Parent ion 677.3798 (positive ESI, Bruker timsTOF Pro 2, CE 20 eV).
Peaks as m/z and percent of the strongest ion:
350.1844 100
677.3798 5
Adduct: [2M+Na]+
Formula: C19H25N3O2
Precursor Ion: C38H50N6NaO4+
Fragments: 350.1844 C19H25N3NaO2+
